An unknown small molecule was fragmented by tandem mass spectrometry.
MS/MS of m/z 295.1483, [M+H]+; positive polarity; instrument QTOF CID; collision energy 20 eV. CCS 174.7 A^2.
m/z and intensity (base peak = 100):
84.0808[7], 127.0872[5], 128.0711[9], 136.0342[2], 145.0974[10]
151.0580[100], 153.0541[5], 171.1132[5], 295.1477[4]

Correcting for [M+H]+, the parent compound comes out at 295.1483 - 1.0073 = 294.1410 Da.
The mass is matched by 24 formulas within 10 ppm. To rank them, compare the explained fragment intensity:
C15H22N2O2S +2.8 ppm, 96%
C8H19FN8OS +8.0 ppm, 84%
C10H20F2N6S -9.5 ppm, 80%
C12H20F2N2O4 +6.5 ppm, 26%
Fragment-based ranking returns C15H22N2O2S; error = +2.8 ppm, RDBE = 6.
Identify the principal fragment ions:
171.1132 C8H15N2O2+, loss of C7H8S
151.0580 C9H11S+, loss of C6H12N2O2
145.0974 C6H13N2O2+, loss of C9H10S
128.0711 C6H10NO2+, loss of C9H13NS
127.0872 C6H11N2O+, loss of C9H12OS
84.0808 C5H10N+, loss of C10H13NO2S
Bond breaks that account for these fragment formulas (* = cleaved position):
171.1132 *C(C)NC(=O)N1CCC(C)(O)C1
151.0580 *C(C)c1ccc(SC)cc1
145.0974 *NC(=O)N1CCC(C)(O)C1
128.0711 *C(=O)N1CCC(C)(O)C1
Compound: 3-hydroxy-3-methyl-N-[(1R)-1-[4-(methylsulfanyl)phenyl]ethyl]pyrrolidine-1-carboxamide. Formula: C15H22N2O2S. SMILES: CSc1ccc(C(C)NC(=O)N2CCC(C)(O)C2)cc1.
Similar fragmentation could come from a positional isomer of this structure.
